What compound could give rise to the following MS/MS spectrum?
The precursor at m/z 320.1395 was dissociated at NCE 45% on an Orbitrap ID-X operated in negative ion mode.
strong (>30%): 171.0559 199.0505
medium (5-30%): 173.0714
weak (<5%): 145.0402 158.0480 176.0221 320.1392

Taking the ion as [M-H]-, the neutral mass is 320.1395 + 1.0073 = 321.1468 Da.
The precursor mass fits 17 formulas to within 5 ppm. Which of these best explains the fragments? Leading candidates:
C9H17F2N9O2 -1.7 ppm, 99%
C19H19N3O2 -3.0 ppm, 99%
C10H21FN7O2P -3.3 ppm, 91%
Fragment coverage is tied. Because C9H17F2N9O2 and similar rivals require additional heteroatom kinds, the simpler C19H19N3O2 is chosen (-3.0 ppm; RDBE 12).
With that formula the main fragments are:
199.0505 C11H7N2O2-, loss of C8H11N
173.0714 C10H9N2O-, loss of C9H9NO
171.0559 C10H7N2O-, loss of C9H11NO
Formula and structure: C19H19N3O2; CC(NC(=O)CCc1nc2ccccc2c(=O)[nH]1)c1ccccc1
